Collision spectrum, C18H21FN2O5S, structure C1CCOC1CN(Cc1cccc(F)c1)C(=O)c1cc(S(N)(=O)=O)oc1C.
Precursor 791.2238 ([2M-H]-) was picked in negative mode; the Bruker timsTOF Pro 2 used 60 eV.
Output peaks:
79.9818	18	H2NO2S-
395.1084	100	C18H20FN2O5S-
Collision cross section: 266.0
